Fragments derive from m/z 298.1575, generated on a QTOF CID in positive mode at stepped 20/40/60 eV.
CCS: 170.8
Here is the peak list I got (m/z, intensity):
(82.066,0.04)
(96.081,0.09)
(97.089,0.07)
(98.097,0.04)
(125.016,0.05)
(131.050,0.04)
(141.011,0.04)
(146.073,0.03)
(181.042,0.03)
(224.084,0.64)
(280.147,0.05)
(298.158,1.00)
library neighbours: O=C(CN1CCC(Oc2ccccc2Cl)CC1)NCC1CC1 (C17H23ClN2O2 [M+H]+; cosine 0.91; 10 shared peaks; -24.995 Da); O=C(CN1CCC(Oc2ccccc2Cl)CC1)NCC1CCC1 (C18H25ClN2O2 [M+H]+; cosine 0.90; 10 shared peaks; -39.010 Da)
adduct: [M+H]+
formula: C16H24ClNO2
fragments: 280.147 C16H23ClNO+; 224.084 C12H15ClNO+; 141.011 C7H6ClO+; 131.050 C9H7O+; 125.016 C7H6Cl+; 97.089 C6H11N+; 96.081 C6H10N+; 82.066 C5H8N+
smiles: CC(C)(O)CCN1CCC(Oc2ccccc2Cl)CC1
name: 4-[4-(2-chlorophenoxy)piperidin-1-yl]-2-methylbutan-2-ol
